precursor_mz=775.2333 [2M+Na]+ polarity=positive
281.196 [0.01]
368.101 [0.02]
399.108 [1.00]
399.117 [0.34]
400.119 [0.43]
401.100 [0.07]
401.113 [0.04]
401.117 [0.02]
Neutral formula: C17H20N4O4S. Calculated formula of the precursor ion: C34H40N8NaO8S2+. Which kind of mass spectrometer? Bruker timsTOF Pro 2. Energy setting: 60 eV. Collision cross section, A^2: 289.0.
